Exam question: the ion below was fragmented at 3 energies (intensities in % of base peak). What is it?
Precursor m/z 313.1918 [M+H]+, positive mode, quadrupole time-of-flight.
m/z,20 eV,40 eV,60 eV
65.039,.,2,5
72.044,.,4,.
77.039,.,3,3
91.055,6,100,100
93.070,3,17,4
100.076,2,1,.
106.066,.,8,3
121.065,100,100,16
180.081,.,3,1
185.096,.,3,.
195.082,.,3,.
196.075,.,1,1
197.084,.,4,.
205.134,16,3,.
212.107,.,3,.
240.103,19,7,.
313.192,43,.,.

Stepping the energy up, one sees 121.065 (C8H9O+) lose its lead to 91.055 (C7H7+).
- Which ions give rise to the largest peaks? 240.103 C15H14NO2+, 205.134 C12H17N2O+, 121.065 C8H9O+, 93.070 C7H9+, 91.055 C7H7+
- Candidate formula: C19H24N2O2
- Which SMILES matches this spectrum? CCN(CC)C(=O)c1cccc(NCc2ccccc2OC)c1
